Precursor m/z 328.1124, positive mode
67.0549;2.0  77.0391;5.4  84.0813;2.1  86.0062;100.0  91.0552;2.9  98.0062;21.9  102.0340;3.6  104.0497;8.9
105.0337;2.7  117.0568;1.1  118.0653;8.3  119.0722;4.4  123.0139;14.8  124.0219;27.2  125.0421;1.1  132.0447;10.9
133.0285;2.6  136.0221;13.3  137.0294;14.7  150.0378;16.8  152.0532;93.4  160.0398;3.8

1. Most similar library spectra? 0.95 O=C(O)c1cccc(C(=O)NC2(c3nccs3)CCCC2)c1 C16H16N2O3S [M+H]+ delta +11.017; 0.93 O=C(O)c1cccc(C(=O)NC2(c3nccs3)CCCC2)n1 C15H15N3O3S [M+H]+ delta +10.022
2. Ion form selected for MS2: [M+H]+
3. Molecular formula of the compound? C17H17N3O2S
4. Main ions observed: 152.0532 C8H10NS+, 124.0219 C6H6NS+, 86.0062 C3H4NS+
5. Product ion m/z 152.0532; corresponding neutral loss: C9H8N2O2
6. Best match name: 2-(1,2-benzoxazol-3-yl)-N-[1-(1,3-thiazol-2-yl)cyclopentyl]acetamide
7. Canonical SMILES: O=C(Cc1noc2ccccc12)NC1(c2nccs2)CCCC1
8. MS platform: Bruker timsTOF Pro 2
9. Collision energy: 60 eV
10. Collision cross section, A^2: 173.2
